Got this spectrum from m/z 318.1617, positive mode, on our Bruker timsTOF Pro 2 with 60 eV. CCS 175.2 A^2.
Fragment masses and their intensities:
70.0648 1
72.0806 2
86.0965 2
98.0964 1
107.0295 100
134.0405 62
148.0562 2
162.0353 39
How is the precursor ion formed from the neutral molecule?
[M+H]+
MolecularFormula:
C17H20FN3O2
Structure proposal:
C1(=O)CN(C(=O)c2cc3c(F)cccc3[nH]2)CCCN1CCC
Structure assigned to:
4-(4-fluoro-1H-indole-2-carbonyl)-1-propyl-1,4-diazepan-2-one
